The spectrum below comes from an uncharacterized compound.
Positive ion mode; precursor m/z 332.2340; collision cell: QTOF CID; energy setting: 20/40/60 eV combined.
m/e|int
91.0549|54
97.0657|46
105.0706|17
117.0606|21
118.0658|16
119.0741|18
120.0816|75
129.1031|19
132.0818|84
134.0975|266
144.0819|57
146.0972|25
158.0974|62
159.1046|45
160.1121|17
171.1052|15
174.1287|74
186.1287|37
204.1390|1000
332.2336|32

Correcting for [M+H]+, the parent compound comes out at 332.2340 - 1.0073 = 331.2267 Da.
14 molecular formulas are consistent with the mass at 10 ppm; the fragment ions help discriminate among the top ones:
C19H29N3O2 +2.3 ppm, 99%
C14H30ClN7 +4.8 ppm, 51%
C12H26FN9O +6.9 ppm, 82%
C14H27F2N7 -8.7 ppm, 76%
C24H29N -9.9 ppm, 44%
Top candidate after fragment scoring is C19H29N3O2 at +2.3 ppm with RDBE 7.
Main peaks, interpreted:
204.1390 C13H18NO+, loss of C6H12N2O
174.1287 C12H16N+, loss of C7H14N2O2
158.0974 C11H12N+, loss of C8H18N2O2
144.0819 C10H10N+, loss of C9H20N2O2
134.0975 C9H12N+, loss of C10H18N2O2
132.0818 C9H10N+, loss of C10H20N2O2
120.0816 C8H10N+, loss of C11H20N2O2
Putative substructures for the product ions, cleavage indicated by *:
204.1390 *Cc1ccccc1NC(C)C1CCOC1
174.1287 *c1ccccc1CN1CCCC(*)C1
134.0975 *Cc1ccccc1NC(*)C
132.0818 *Cc1ccccc1NC(*)C
The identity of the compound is CC(Nc1ccccc1CN1CCCC(C(N)=O)C1)C1CCOC1, formula C19H29N3O2.
